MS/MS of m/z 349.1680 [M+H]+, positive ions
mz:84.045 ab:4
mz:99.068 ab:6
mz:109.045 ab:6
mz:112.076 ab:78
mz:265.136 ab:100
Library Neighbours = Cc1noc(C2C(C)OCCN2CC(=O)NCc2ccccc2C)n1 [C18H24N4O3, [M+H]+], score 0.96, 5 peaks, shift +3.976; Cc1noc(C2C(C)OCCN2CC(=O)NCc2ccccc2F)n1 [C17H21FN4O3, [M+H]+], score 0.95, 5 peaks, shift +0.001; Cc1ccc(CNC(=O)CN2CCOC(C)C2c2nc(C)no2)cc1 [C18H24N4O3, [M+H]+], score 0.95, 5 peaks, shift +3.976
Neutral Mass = 348.1598
Formula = C17H21FN4O3
Fragments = 265.136 C14H18FN2O2+; 112.076 C6H10NO+; 109.045 C7H6F+; 84.045 C4H6NO+
Diagnostic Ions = 109.045 = fluorobenzyl
Smiles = Cc1noc(C2C(C)OCCN2CC(=O)NCc2ccc(F)cc2)n1
Name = N-[(4-fluorophenyl)methyl]-2-[(2R,3S)-2-methyl-3-(3-methyl-1,2,4-oxadiazol-5-yl)morpholin-4-yl]acetamide
Instrument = Bruker timsTOF Pro 2
Collision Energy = 20/40/60 eV combined
Ccs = 181.6
